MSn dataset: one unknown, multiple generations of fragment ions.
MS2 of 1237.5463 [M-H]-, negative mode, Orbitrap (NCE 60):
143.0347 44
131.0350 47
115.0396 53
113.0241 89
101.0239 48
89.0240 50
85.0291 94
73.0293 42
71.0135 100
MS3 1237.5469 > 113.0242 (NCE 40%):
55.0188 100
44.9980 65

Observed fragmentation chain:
C57H89O29- -(C52H84O26)-> C5H5O3-
formula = C57H90O29
class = Lipids and lipid-like molecules > Prenol lipids > Terpene glycosides
smiles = CC1OC(OC2C(OC(=O)C34CCC(C)(C)CC3C3=CCC5C6(C)CC(O)C(OC7OC(CO)C(O)C(O)C7O)C(CO)(C(=O)O)C6CCC5(C)C3(C)CC4O)OCC(O)C2O)C(O)C(O)C1OC1OCC(O)C(OC2OCC(O)(CO)C2O)C1O
name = Platyconic acid A
main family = Campanulaceae
